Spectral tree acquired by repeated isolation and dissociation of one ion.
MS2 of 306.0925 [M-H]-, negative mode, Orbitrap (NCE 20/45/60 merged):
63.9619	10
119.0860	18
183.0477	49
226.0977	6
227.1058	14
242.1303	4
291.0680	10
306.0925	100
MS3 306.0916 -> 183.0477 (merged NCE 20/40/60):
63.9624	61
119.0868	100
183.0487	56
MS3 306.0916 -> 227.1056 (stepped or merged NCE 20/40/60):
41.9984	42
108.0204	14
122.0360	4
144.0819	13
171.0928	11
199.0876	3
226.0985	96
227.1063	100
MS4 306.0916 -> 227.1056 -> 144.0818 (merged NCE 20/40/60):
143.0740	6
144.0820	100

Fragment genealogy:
C14H16N3O3S- -(C5H5N3O)-> C9H11O2S-
{"formula": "C14H17N3O3S", "smiles": "COc1ncc(NS(=O)(=O)c2c(C)cc(C)cc2C)cn1"}
